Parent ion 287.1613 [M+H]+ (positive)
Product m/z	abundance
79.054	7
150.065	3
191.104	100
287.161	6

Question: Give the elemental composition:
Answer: C14H18N6O
Question: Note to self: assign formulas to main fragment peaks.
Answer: 191.104 C8H11N6+, 79.054 C6H7+
Question: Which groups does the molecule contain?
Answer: alcohol; imidazole; pyrimidine
Question: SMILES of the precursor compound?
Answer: Nc1nc(NC2CC2)c2ncn(C3C=CC(CO)C3)c2n1
Question: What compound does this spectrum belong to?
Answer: abacavir
Question: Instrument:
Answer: Orbitrap ID-X
Question: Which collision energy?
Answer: NCE 30
